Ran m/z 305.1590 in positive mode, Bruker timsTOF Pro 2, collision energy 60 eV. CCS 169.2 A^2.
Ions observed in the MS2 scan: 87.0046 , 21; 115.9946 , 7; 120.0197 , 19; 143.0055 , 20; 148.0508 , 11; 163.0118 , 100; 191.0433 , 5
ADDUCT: [M+H]+
FORMULA: C13H19F3N4O
GROUPS: amide, secondary amine, piperazine, pyrazole, trifluoromethyl
SMILES: CCn1cc(C(=O)N2CCNC(C)(C)C2)c(C(F)(F)F)n1
NAME: 1-[1-ethyl-3-(trifluoromethyl)-1H-pyrazole-4-carbonyl]-3,3-dimethylpiperazine
